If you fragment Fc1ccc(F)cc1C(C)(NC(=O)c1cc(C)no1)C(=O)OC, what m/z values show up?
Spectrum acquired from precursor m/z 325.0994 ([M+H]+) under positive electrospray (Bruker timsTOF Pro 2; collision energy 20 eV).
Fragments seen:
strong (>30%): 265.079 199.057 171.062 167.031 139.036 127.051
medium (5-30%): 157.047
weak (<5%): 110.025 82.030
CCS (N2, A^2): 168.7
